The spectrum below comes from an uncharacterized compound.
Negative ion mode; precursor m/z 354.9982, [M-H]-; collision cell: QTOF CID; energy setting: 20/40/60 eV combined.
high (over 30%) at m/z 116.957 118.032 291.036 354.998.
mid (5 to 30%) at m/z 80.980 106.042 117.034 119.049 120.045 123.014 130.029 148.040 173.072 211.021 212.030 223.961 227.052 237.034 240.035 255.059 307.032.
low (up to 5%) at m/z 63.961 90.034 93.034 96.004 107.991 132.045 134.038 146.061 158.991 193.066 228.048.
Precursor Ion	C14H12ClN2O3S2-
Formula	C14H13ClN2O3S2
Smiles	CC(NS(=O)(=O)Cc1noc2ccccc12)c1ccc(Cl)s1
